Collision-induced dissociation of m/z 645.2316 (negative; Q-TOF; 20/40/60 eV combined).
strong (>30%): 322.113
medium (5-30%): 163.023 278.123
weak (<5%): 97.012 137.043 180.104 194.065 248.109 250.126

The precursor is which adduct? [2M-H]-. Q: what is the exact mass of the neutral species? 323.1191. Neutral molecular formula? C16H21NO4S. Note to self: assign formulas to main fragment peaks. 322.113 C16H20NO4S-; 278.123 C15H20NO2S-; 163.023 C9H7OS-. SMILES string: Cc1ccsc1C1CC1C(=O)N(CC(=O)O)C1CCOCC1.
